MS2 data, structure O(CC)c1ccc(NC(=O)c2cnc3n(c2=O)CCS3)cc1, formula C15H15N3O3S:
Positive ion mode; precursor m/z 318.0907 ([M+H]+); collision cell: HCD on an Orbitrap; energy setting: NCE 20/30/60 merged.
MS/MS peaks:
199.0171 = 100
181.0067 = 22
318.0905 = 15
300.0803 = 15
103.0323 = 13
113.0166 = 12
86.0057 = 7
131.0272 = 5
213.0660 = 4
272.0492 = 3
104.0162 = 2
